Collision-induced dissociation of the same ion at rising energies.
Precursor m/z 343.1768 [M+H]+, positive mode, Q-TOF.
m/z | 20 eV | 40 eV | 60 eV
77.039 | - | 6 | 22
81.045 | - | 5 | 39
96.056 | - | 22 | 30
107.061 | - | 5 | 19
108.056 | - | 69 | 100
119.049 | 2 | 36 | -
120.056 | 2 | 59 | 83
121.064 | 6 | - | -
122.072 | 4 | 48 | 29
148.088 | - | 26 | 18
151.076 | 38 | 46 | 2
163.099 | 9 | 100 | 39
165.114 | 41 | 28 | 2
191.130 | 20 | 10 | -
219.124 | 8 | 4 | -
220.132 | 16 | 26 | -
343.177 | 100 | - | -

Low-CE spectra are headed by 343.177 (C18H23N4O3+); high-CE spectra are headed by 108.056 (C5H6N3+).
Question: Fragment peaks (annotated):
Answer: 220.132 C13H18NO2+, 191.130 C10H15N4+, 165.114 C8H13N4+, 163.099 C8H11N4+, 151.076 C9H11O2+, 148.088 C8H10N3+, 122.072 C6H8N3+, 120.056 C6H6N3+
Question: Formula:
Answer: C18H22N4O3
Question: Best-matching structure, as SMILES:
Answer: COc1ccc(OC(C)C(=O)N2CCN(c3cnccn3)CC2)cc1
